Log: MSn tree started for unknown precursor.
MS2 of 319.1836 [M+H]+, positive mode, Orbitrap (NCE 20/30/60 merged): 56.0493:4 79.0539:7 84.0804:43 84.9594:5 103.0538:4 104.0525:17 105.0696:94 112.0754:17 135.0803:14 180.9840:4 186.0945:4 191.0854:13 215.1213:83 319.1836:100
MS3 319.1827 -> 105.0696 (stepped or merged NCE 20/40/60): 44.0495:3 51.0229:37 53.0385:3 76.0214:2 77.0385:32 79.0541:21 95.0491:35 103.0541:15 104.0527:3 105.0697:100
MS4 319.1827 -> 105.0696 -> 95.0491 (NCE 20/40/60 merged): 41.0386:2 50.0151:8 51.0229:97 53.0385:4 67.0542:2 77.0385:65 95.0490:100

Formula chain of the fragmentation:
C18H27N2OS+ -(C10H18N2OS)-> C8H9+
FORMULA: C18H26N2OS
SMILES: CC(c1ccccc1)N1CCCC(C(=O)N2CCSCC2)C1
